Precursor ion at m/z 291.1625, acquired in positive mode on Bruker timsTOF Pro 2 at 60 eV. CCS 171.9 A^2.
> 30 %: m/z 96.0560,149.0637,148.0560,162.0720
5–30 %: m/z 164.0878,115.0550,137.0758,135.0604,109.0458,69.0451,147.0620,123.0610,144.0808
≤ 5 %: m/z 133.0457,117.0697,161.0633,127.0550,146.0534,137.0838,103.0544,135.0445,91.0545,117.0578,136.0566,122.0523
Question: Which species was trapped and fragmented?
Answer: [M+H]+
Question: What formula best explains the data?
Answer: C15H19FN4O
Question: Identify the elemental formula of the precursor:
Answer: C15H20FN4O+
Question: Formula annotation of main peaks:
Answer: 164.0878 C10H11FN+, 162.0720 C10H9FN+, 149.0637 C9H8FN+, 148.0560 C9H7FN+, 96.0560 C4H6N3+
Question: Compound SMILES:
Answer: Cc1cc(C2CN(Cc3cnn(C)n3)CCO2)ccc1F
